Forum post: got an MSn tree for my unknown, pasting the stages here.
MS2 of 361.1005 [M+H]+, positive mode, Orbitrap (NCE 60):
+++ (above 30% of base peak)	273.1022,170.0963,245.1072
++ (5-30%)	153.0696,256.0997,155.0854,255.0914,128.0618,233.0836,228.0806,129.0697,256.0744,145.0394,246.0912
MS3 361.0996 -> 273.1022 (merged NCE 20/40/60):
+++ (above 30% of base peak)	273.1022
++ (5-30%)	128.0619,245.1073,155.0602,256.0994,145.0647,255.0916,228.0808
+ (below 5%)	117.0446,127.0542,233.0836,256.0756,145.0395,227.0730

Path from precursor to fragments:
C21H17N2O2S+ -(C3H4OS)-> C18H13N2O+
Neutral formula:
C21H16N2O2S
Compound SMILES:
CC1SC2(C(=O)Nc3ccccc32)N(c2ccc3ccccc3c2)C1=O
Compound:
5'-methyl-3'-(2-naphthyl)-1,3-dihydrospiro(2H-indole-3,2'-[1,3]-thiazolidine)-2,4'-dione
